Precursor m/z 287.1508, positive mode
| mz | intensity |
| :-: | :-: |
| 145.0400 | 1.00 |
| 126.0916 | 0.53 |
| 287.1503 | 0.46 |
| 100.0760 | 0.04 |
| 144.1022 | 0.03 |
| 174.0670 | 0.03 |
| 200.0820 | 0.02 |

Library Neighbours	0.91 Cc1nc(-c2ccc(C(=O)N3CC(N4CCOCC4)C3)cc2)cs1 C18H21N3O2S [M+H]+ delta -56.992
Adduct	[M+H]+
Formula	C15H18N4O2
Rdbe	9
Groups	amide; tertiary amine; benzene ring; morpholine; imidazole
Smiles	O=C(c1ccc2[nH]cnc2c1)N1CC(N2CCOCC2)C1
Name	5-[3-(morpholin-4-yl)azetidine-1-carbonyl]-1H-1,3-benzodiazole
Instrument	Bruker timsTOF Pro 2
Collision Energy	20 eV
Ccs	171.8
